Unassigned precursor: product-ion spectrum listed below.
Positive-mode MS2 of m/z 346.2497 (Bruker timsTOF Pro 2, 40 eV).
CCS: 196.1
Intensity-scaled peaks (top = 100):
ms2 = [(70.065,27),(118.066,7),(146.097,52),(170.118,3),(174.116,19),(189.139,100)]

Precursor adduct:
[M+H]+
If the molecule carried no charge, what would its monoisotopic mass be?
345.2416
What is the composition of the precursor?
C20H32N3O2+
Deduce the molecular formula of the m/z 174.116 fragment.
C11H14N2+
Elemental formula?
C20H31N3O2
Total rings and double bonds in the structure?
7
Write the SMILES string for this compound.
COC1CCN(C(=O)CCN2CCN(c3cccc(C)c3)CC2)CC1
